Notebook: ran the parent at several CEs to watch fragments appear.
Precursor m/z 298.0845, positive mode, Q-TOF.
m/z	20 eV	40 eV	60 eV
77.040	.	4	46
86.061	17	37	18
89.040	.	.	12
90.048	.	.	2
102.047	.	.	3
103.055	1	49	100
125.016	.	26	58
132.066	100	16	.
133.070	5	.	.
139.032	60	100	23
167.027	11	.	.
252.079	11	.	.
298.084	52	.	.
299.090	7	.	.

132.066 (C5H10NO3+) dominates at low energy and 103.055 (C8H7+) at high energy.
{"adduct": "[M+H]+", "fragments": "252.079 C13H15ClNO2+; 167.027 C9H8ClO+; 139.032 C8H8Cl+; 132.066 C5H10NO3+; 125.016 C7H6Cl+; 103.055 C8H7+; 89.040 C7H5+; 86.061 C4H8NO+", "formula": "C14H16ClNO4", "smiles": "O=C(O)C1CN(C(=O)CCc2ccccc2Cl)CCO1", "name": "4-[3-(2-chlorophenyl)propanoyl]morpholine-2-carboxylic acid"}
